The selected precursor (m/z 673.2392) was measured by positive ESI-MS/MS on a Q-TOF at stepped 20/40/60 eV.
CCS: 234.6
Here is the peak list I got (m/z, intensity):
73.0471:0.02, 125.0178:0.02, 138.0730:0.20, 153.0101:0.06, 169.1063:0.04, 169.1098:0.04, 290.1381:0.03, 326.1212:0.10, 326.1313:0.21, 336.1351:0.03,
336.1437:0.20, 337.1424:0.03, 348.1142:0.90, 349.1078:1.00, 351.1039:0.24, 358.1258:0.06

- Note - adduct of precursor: [2M+Na]+
- Formula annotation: C15H17F2N3O3
- Formula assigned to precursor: C30H34F4N6NaO6+
- Molecular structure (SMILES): COc1cc(CNC(=O)N2CC(F)(F)CC2CO)ccc1C#N
